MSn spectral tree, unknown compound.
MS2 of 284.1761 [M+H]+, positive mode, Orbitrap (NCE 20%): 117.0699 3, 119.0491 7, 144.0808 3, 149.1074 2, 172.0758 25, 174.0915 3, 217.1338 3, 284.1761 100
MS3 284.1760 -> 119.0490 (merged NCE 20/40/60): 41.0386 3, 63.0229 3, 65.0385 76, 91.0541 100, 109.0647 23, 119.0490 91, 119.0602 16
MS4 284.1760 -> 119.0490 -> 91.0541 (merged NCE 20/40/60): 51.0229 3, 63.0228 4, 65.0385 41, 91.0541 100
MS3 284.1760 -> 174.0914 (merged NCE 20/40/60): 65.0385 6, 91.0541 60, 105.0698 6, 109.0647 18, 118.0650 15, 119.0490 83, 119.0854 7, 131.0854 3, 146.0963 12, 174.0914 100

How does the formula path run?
C17H22N3O+ -(C6H10N2)-> C11H12NO+
From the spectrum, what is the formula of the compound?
C17H21N3O
Structure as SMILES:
Cc1ccc(-c2nc(CN3CC4CNCC4C3)co2)cc1
